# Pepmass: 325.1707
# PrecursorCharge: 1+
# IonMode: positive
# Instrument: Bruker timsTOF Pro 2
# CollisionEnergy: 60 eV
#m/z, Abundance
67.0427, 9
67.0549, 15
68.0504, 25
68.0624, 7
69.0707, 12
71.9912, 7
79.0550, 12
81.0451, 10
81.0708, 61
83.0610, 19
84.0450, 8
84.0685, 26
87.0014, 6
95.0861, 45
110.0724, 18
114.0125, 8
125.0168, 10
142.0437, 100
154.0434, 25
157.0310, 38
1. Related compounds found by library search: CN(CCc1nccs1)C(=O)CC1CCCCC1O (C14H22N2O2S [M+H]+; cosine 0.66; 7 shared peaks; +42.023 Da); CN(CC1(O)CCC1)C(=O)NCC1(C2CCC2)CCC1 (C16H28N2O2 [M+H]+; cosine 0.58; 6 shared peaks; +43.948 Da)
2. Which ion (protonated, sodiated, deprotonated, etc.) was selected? [M+H]+
3. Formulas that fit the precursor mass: C14H29ClN2O2S (-1.2 ppm), C15H24N4O2S (+4.4 ppm), C12H22F2N4O4 (+7.7 ppm); 32 CHNOPSFCl formulas within 10 ppm
4. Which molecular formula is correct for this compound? C15H24N4O2S
5. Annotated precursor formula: C15H25N4O2S+
6. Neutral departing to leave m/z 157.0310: C8H16N4
7. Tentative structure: CC1CCCC(NC(=O)C[S+]([O-])c2n[nH]c(C3CC3)n2)C1C
